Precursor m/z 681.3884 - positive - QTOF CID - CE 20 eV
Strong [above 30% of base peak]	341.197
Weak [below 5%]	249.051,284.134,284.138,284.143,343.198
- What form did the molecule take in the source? [2M+H]+
- Neutral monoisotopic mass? 340.1899
- Give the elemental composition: C19H24N4O2
- Fragmentation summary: 341.197 C19H25N4O2+
- Predicted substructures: amide, benzene ring, pyrazole
- SMILES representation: N(Cc1ccc(C(=O)NC2CC2)cc1)C(=O)c1c(C)n[nH]c1C(C)C
- Which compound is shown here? N-{[4-(cyclopropylcarbamoyl)phenyl]methyl}-3-methyl-5-(propan-2-yl)-1H-pyrazole-4-carboxamide
